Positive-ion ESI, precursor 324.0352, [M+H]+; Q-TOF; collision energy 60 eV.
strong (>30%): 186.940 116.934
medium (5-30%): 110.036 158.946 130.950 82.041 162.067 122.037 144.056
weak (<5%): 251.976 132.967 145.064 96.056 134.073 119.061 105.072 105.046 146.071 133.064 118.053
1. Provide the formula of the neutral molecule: C13H14BrN3O2
2. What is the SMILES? Cc1oc(Br)cc1C(=O)Nc1ccnn1C1CCC1
